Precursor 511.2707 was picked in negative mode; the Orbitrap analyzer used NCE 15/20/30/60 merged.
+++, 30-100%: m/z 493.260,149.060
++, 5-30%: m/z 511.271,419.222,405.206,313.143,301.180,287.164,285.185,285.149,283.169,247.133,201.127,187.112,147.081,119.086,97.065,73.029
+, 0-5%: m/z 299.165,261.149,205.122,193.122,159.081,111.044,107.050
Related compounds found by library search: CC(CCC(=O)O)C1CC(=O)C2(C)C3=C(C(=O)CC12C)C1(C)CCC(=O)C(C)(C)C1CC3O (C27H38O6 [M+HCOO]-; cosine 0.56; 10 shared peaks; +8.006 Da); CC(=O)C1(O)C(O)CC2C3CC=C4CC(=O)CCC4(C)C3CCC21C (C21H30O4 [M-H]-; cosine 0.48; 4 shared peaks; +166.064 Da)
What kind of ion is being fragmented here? [M-H]-
Monoisotopic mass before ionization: 512.2774
MolecularFormula: C30H40O7
Identify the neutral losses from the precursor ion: H2O (water) to 493.260
What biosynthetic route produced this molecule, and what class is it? Terpenoids > Triterpenoids > Lanostane, Tirucallane and Euphane triterpenoids
Suggested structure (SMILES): CC(=CC(=O)CC(C)C(=O)O)C1CC(=O)C2(C)C3=C(C(=O)CC12C)C1(C)CCC(=O)C(C)(C)C1CC3O
What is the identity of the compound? Ganoderenic Acid D
Predominant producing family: Ganodermataceae
